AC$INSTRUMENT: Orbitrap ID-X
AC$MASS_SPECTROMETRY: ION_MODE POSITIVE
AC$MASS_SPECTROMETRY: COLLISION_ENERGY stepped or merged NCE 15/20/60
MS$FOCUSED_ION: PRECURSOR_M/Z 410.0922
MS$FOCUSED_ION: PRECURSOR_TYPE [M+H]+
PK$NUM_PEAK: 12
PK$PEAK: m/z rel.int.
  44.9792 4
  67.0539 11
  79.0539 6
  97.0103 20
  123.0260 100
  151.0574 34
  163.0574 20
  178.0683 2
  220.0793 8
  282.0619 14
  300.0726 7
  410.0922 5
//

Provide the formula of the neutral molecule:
C19H23NO3S3
What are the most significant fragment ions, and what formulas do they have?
282.0619 C13H16NO2S2+; 163.0574 C10H11S+; 151.0574 C9H11S+; 123.0260 C7H7S+; 97.0103 C5H5S+
Deduced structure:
O=C(N1CCC(c2cccs2)S(=O)(=O)CC1)C1(c2cccs2)CCCC1
